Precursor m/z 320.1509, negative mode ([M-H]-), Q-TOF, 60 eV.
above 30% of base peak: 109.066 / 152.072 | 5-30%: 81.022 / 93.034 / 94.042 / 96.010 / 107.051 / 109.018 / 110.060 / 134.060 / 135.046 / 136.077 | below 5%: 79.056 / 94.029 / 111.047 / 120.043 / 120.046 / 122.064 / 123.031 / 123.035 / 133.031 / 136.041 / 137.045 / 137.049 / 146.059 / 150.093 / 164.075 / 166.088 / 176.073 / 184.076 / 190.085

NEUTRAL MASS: 321.1576
PRECURSOR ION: C17H22NO5-
FRAGMENTS: 152.072 C8H10NO2-, 109.066 C7H9O-, 107.051 C7H7O-
FORMULA: C17H23NO5
RDBE: 7
GROUPS: carboxylic acid; amide; furan
SMILES: N(C(=O)c1ccoc1C(C)C)C1CCOC2(C1)CC(C(=O)O)C2
